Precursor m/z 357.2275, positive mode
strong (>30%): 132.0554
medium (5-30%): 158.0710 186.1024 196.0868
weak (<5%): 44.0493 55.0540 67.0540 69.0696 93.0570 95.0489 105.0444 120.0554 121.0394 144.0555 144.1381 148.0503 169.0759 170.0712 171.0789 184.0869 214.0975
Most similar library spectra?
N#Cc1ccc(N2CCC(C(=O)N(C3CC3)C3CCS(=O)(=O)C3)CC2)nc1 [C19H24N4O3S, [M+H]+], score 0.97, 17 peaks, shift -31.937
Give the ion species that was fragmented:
[M+H]+
Candidate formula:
C20H28N4O2
Proposed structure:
CC(C)C1CN(C(=O)C2CCN(c3ccc(C#N)cn3)CC2)CCCO1
MS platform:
Orbitrap ID-X
Which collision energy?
60% (normalized)
